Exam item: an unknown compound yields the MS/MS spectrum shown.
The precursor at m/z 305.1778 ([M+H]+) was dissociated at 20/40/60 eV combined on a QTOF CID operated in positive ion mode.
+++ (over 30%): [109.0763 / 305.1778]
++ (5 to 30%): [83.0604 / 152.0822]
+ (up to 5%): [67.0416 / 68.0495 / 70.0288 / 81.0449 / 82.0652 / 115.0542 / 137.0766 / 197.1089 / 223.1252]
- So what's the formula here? C16H21FN4O
- What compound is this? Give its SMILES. Cc1cc(F)ccc1CCNC(=O)NC(C)c1cnn(C)c1
